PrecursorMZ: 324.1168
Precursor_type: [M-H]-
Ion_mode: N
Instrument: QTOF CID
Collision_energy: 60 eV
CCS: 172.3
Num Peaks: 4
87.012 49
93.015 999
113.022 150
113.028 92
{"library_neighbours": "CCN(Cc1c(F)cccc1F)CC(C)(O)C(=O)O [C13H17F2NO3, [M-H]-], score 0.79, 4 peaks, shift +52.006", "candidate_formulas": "C16H21FNO3P (-0.7 ppm), C15H17F2N3O3 (+0.9 ppm), C15H20ClF4N (+6.3 ppm), C8H20FN9S2 (-8.1 ppm); 46 CHNOPSFCl formulas within 10 ppm", "formula": "C15H17F2N3O3", "fragments": "113.022 C6H3F2-; 93.015 C6H2F-", "smiles": "C(=O)(NCCCC(=O)N1CCNC(=O)C1)c1ccc(F)cc1F"}
